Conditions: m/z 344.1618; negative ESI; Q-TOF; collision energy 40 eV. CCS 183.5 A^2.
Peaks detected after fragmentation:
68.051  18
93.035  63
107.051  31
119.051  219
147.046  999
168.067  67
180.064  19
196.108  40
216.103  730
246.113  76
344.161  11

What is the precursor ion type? [M-H]-
Calc. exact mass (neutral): 345.1689
What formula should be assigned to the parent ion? C18H22N3O4-
Formula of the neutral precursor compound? C18H23N3O4
In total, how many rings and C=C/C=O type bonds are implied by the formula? 9
Predicted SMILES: C1COCCC1(NC(=O)CCc1ccccc1O)c1nc(CC)no1
